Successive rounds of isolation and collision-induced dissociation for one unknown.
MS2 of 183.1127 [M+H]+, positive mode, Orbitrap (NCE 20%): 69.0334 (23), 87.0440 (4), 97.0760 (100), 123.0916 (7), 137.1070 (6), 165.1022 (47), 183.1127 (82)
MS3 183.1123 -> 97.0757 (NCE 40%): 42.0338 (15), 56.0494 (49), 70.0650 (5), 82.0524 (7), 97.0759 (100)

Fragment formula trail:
C9H15N2O2+ -(C4H6O2)-> C5H9N2+
{"formula": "C9H14N2O2", "smiles": "Cc1cc(C)n(C(C)CC(=O)O)n1"}
